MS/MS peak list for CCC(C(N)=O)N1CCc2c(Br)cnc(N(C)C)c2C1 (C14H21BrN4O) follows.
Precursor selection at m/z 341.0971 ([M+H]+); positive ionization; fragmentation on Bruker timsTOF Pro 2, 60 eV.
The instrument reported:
105.058 34
117.058 31
118.066 23
119.073 30
132.068 35
133.077 24
144.069 20
145.076 31
146.084 23
147.092 25
159.092 49
173.096 17
176.119 25
183.976 39
184.984 64
188.118 42
195.975 22
197.992 23
210.987 100
227.018 98
